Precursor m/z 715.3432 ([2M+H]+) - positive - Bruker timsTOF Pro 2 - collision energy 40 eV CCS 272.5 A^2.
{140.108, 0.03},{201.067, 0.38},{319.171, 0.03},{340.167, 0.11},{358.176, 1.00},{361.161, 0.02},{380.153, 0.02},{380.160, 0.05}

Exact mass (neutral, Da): 357.1689. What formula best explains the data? C19H23N3O4. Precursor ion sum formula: C38H47N6O8+. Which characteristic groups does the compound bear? carboxylic acid; amide; methoxy; benzene ring; piperidine; pyrazole. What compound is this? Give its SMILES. COc1ccc(-n2ccc(C(=O)N3CCCCC3CCC(=O)O)n2)cc1.
